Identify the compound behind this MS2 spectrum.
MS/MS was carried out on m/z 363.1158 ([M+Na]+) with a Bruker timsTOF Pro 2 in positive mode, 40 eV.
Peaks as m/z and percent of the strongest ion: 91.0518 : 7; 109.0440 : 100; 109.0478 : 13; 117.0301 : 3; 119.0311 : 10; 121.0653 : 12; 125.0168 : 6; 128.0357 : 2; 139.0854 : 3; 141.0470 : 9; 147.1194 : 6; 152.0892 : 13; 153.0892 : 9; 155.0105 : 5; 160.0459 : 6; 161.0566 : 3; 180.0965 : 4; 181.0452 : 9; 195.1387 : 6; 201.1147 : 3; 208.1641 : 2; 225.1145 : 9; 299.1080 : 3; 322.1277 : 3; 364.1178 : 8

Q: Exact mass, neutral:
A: 340.1257
Q: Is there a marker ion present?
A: 109.0440 = fluorobenzyl
Q: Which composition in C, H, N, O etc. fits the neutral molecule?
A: C16H21FN2O3S
Q: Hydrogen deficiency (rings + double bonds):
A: 7
Q: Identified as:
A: N-butyl-N-[(2-fluorophenyl)methyl]-1-(5-methyl-1,2-oxazol-3-yl)methanesulfonamide
Q: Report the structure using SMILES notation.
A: c1ccc(CN(CCCC)S(=O)(=O)Cc2cc(C)on2)c(F)c1
